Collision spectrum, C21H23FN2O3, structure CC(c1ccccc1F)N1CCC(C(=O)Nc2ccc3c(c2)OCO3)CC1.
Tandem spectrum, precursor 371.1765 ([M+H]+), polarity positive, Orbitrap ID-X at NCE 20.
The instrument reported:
medium (5–30 %) at m/z 249.123 [C13H17N2O3+], 234.129 [C14H17FNO+], 123.060 [C8H8F+].
tall (> 30 %) at m/z 371.176 [C21H24FN2O3+], 112.076 [C6H10NO+].
